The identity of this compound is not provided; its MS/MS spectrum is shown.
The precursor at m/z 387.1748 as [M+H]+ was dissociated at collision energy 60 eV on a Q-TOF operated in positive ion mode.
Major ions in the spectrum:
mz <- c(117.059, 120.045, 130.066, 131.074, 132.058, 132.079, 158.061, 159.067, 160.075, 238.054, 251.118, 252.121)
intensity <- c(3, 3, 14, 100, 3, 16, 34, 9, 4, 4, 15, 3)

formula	C21H26N2O3S
rdbe	10
groups	amide, aniline nitrogen, sulfonamide, benzene ring
smiles	CCCCN(C(=O)c1ccc2c(c1)CCCN2S(C)(=O)=O)c1ccccc1
